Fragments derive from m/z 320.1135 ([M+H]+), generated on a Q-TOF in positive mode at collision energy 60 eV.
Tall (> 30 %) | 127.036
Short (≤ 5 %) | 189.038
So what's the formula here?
C14H19F2NO3S
Neutral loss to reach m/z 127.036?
C7H15NO3S
Please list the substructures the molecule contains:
amide, sulfone, benzene ring, aryl fluoride
Candidate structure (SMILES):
S(=O)(=O)(CC(=O)NC(CC)c1cc(F)ccc1F)C(C)C
